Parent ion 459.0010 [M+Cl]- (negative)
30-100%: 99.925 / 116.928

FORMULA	C18H17ClN2O4S2
PRECURSOR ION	C18H17Cl2N2O4S2-
INSTRUMENT	Orbitrap ID-X, MSn scans merged into one pseudo-MS2
COLLISION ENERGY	stepped or merged NCE 15/20/40/60
